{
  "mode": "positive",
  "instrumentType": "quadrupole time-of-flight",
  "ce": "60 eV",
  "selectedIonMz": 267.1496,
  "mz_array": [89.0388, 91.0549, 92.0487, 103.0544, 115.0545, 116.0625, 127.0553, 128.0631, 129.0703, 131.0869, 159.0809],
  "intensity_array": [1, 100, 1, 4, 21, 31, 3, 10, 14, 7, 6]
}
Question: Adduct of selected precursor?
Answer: [M+H-NH3]+
Question: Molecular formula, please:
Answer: C17H21N3O
Question: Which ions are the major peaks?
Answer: 131.0869 C10H11+, 129.0703 C10H9+, 116.0625 C9H8+, 115.0545 C9H7+, 103.0544 C8H7+, 91.0549 C7H7+
Question: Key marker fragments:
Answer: 91.0549 = benzyl/tropylium
Question: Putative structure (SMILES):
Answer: NC1(c2noc(-c3ccc4c(c3)CCCC4)n2)CCCC1
